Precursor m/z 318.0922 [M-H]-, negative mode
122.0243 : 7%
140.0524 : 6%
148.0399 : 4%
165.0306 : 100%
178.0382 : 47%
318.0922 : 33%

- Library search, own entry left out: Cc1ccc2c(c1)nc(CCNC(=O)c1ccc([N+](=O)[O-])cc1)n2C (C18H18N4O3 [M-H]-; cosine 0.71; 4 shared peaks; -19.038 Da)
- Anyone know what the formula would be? C15H17N3O3S
- Assigned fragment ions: 178.0382 C8H6N2O3-, 165.0306 C7H5N2O3-, 148.0399 C8H6NO2-, 140.0524 C7H10NS-, 122.0243 C6H4NO2-
- Detected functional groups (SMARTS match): amide; nitro; benzene ring; thiazole
- Propose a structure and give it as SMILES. [O-][N+](=O)c1ccc(C(=O)NCCc2nc(CC)c(C)s2)cc1
- Instrument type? Bruker timsTOF Pro 2
- Energy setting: 20 eV
- Collision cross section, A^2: 190.7
